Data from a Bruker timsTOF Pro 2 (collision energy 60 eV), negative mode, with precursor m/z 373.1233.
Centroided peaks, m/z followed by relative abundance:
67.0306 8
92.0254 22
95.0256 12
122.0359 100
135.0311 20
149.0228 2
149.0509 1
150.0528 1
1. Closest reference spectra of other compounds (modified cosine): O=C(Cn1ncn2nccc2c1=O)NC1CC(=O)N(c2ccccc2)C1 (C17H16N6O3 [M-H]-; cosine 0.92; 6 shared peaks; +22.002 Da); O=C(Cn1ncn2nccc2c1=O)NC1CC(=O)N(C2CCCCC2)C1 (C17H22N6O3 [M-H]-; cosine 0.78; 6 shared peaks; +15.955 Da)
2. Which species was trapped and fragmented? [M-H]-
3. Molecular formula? C17H16F2N6O2
4. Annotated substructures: amide, aniline nitrogen, benzene ring, pyrrolidine, pyrazole, aryl fluoride
5. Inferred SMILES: C1CC(NC(=O)Cn2ncn3nccc3c2=O)CN1c1ccc(F)cc1F
6. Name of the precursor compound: N-[1-(2,4-difluorophenyl)pyrrolidin-3-yl]-2-{4-oxo-4H,5H-pyrazolo[1,5-d][1,2,4]triazin-5-yl}acetamide
